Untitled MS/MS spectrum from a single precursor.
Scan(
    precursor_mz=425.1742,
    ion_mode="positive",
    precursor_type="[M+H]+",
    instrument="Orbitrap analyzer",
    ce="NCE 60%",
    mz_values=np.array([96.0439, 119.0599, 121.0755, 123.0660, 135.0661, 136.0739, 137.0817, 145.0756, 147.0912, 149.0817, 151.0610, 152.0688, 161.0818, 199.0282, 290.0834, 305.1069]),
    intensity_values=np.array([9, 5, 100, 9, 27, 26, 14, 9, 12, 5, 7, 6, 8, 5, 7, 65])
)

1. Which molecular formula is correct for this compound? C21H24N6O2S
2. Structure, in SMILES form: O=S(=O)(c1ccc(CC)cc1)c1cnc(N2CCN(c3ccccn3)CC2)nc1N
3. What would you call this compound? 5-(4-ETHYLBENZENESULFONYL)-2-[4-(PYRIDIN-2-YL)PIPERAZIN-1-YL]PYRIMIDIN-4-AMINE
